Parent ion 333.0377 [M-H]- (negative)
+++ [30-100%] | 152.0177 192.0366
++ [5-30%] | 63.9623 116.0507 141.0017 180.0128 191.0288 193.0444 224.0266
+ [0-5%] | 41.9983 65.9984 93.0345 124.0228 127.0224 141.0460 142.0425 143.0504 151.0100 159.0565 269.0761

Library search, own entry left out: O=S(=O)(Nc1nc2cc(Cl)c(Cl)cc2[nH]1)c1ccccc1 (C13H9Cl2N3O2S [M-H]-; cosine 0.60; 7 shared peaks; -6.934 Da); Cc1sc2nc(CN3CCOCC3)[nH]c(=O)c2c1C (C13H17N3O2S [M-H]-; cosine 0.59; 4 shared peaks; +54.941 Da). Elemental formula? C15H14N2O3S2. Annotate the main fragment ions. 192.0366 C9H8N2OS-, 141.0017 C6H5O2S-, 63.9623 O2S-. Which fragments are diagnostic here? 41.9983 = cyanate. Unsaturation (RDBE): 10. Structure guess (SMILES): Cc1sc2nc(CS(=O)(=O)c3ccccc3)[nH]c(=O)c2c1C. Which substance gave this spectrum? 5,6-dimethyl-2-[(phenylsulfonyl)methyl]thieno[2,3-d]pyrimidin-4(3H)-one. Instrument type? Orbitrap ID-X. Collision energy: NCE 60.
